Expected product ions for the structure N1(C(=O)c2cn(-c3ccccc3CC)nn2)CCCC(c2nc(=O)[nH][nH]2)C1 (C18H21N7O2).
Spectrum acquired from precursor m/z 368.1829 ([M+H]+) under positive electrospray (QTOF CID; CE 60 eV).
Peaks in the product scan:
mass	intensity	assignment
112.052	7	C4H6N3O+
115.055	9
117.058	23
118.066	14
119.071	7
129.058	16
130.054	7
130.066	45
132.069	10
132.082	18
140.083	8	C6H10N3O+
143.074	12
144.079	18
146.061	17
156.081	6
157.053	7	C8H5N4+
158.061	8
159.070	100
172.077	17
174.092	13
